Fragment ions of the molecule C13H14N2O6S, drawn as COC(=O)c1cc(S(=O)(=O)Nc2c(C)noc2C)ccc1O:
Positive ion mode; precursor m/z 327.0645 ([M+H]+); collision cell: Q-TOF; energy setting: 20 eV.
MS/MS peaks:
215.0013 999
151.0398 259
179.0456 160
167.0350 156
199.0059 70
113.0719 69
166.9801 52
295.0384 51
112.0637 46
327.0658 42
135.0081 29
182.9748 23
Ion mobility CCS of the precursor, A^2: 174.3
